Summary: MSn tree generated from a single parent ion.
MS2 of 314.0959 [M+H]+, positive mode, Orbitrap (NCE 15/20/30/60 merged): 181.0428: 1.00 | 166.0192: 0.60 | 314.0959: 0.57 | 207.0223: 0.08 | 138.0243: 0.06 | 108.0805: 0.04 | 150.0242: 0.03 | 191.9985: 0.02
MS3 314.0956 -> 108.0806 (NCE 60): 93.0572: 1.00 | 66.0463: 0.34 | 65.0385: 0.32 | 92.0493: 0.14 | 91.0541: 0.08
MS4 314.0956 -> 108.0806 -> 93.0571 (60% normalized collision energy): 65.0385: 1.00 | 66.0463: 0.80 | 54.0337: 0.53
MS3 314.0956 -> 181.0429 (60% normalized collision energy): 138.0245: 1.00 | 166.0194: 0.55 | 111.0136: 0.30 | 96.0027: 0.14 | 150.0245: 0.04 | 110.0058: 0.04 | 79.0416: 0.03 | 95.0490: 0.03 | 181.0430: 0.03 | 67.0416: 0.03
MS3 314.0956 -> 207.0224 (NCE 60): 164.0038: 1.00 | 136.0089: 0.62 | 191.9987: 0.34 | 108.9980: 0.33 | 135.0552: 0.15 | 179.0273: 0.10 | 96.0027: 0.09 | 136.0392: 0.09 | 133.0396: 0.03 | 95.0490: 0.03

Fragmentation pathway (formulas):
C16H16N3O2S+ -(C9H6N2O2S)-> C7H10N+ -(CH3)-> C6H7N+
C16H16N3O2S+ -(C8H7NO)-> C8H9N2OS+
C16H16N3O2S+ -(C7H9N)-> C9H7N2O2S+
formula: C16H15N3O2S
smiles: COc1ccc2nc(NC(=O)Nc3cccc(C)c3)sc2c1
name: 1-(6-methoxy-1,3-benzothiazol-2-yl)-3-(3-methylphenyl)urea
